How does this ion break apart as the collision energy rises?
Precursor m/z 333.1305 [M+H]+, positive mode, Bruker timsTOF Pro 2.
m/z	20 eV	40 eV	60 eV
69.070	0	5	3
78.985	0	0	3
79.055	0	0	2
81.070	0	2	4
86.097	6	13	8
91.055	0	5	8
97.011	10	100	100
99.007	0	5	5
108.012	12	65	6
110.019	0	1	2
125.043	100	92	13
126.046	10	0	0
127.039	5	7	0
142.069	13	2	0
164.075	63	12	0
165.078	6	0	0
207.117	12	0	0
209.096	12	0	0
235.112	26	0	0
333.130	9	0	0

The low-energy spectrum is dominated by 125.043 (C7H9S+), the high-energy spectrum by 97.011 (C5H5S+).
1. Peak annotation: 235.112 C9H19N2O3S+; 209.096 C7H17N2O3S+; 207.117 C8H19N2O2S+; 164.075 C6H14NO2S+; 142.069 C7H12NS+; 125.043 C7H9S+; 108.012 C2H6NO2S+; 97.011 C5H5S+
2. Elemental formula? C14H24N2O3S2
3. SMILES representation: CCC(C)C(NS(C)(=O)=O)C(=O)NC(C)Cc1cccs1
4. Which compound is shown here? 2-methanesulfonamido-3-methyl-N-[1-(thiophen-2-yl)propan-2-yl]pentanamide
